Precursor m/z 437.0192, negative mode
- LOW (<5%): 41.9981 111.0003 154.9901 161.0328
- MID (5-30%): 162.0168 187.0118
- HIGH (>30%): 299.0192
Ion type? [M+HCOO]-
Which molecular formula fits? C15H12ClF3N2O3S
State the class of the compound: Benzoic acids and derivatives
Annotated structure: O=C(NCCS(=O)(=O)c1ccc(C(F)(F)F)cn1)c1ccc(Cl)cc1
Instrument: Orbitrap ID-X
Energy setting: merged NCE 15/20/60
